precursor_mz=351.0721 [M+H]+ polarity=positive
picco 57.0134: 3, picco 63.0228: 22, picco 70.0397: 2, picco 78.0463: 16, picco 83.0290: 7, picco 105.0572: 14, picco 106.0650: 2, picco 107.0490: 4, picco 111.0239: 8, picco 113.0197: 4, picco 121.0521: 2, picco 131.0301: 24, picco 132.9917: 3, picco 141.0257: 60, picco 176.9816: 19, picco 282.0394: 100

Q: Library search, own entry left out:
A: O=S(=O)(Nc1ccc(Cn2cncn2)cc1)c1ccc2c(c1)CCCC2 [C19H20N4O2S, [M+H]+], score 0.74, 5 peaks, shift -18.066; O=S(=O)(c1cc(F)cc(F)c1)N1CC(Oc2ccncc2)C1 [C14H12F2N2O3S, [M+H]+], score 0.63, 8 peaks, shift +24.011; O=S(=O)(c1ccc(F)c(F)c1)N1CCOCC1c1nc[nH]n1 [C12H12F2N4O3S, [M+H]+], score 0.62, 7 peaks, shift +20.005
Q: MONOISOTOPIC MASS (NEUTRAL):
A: 350.0649
Q: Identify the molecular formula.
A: C15H12F2N4O2S
Q: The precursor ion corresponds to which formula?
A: C15H13F2N4O2S+
Q: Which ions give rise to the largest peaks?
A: 282.0394 C13H10F2NO2S+, 176.9816 C6H3F2O2S+, 113.0197 C6H3F2+
Q: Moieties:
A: aniline nitrogen, sulfonamide, benzene ring, aryl fluoride
Q: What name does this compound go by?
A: 3,5-DIFLUORO-N-{4-[(1H-1,2,4-TRIAZOL-1-YL)METHYL]PHENYL}BENZENE-1-SULFONAMIDE
Q: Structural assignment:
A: O=S(=O)(Nc1ccc(Cn2cncn2)cc1)c1cc(F)cc(F)c1
Q: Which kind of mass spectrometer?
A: Orbitrap ID-X, MSn scans merged into one pseudo-MS2
Q: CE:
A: NCE 15/20/40/60 merged
